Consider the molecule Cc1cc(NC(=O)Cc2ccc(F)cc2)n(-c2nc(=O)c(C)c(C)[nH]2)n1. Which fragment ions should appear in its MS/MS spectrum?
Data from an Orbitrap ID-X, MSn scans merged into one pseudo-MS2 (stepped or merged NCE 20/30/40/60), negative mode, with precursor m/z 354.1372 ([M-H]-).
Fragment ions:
218.1041  100 [C10H12N5O-]
138.0671  73 [C6H8N3O-]
177.0779  72
41.0144  30
135.0250  22 [C8H4FO-]
354.1360  21 [C18H17FN5O2-]
95.0615  10 [C5H7N2-]
135.0676  9
191.0936  8 [C9H11N4O-]
231.0937  7
137.0593  6 [C6H7N3O-]
